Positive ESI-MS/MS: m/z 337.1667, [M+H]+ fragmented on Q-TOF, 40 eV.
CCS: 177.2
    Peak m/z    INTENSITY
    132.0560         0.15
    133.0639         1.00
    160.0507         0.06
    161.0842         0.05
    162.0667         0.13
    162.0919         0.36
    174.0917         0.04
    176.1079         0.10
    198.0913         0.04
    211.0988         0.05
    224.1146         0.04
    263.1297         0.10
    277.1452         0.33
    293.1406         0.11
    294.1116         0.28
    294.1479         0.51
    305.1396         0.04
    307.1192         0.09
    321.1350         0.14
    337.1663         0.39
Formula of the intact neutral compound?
C19H20N4O2
What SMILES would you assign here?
c1(C)ccc(OC)c2c1CCCN2C(=O)c1ccc2nnc(C)n2c1
What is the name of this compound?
8-methoxy-5-methyl-1-{3-methyl-[1,2,4]triazolo[4,3-a]pyridine-6-carbonyl}-1,2,3,4-tetrahydroquinoline
